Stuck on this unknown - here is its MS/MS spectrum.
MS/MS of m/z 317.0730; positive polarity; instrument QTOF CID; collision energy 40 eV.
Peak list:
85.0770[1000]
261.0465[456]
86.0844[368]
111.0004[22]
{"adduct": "[M+H]+", "neutral_mass": "316.0648", "precursor_ion": "C13H18ClN2O3S+", "fragments": "261.0465 C10H14ClN2O2S+; 86.0844 C4H10N2+; 85.0770 C4H9N2+", "formula": "C13H17ClN2O3S", "rdbe": "6", "groups": "amide, sulfonamide, benzene ring, piperazine, aryl chloride", "smiles": "CCC(=O)N1CCN(S(=O)(=O)c2cccc(Cl)c2)CC1"}
